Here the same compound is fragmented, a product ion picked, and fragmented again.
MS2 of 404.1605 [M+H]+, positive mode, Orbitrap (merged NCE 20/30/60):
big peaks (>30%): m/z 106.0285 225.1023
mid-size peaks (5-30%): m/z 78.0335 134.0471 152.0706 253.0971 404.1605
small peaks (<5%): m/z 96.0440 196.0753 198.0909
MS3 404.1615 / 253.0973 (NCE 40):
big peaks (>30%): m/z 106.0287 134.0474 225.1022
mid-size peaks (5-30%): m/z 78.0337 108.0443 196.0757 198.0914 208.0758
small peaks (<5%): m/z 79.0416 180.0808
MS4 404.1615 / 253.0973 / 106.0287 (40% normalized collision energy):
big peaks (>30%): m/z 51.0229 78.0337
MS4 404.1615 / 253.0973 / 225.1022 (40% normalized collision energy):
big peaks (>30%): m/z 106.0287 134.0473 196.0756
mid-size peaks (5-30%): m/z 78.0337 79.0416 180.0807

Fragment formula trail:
C23H22N3O4+, minus C8H9NO2 gives C15H13N2O2+, minus C9H9NO gives C6H4NO+
C23H22N3O4+, minus C8H9NO2 gives C15H13N2O2+, minus CO gives C14H13N2O+
1. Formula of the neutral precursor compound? C23H21N3O4
2. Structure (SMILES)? n1cccc(C(=O)NC(Cc2ccccc2)C(=O)Nc2ccc3c(c2)OCCO3)c1
